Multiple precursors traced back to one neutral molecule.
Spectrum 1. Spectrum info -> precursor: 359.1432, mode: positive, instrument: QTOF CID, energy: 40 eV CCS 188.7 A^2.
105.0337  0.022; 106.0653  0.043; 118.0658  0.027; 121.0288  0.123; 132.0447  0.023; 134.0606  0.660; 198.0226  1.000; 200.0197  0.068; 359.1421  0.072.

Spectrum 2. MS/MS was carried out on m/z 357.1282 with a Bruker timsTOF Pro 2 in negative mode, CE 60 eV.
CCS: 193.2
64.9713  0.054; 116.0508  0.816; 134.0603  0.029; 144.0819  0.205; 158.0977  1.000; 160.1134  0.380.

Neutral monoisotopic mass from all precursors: 358.1359 from 359.1432 as [M+H]+, 358.1355 from 357.1282 as [M-H]-.
Empirical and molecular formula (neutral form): C19H22N2O3S
What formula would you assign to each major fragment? from the [M+H]+ precursor, 198.0226 C8H8NO3S+; 134.0606 C8H8NO+; 106.0653 C7H8N+
Write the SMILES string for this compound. CNS(=O)(=O)c1ccc(C(=O)N2CC(C(C)C)c3ccccc32)cc1
Assigned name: N-methyl-4-[3-(propan-2-yl)-2,3-dihydro-1H-indole-1-carbonyl]benzene-1-sulfonamide
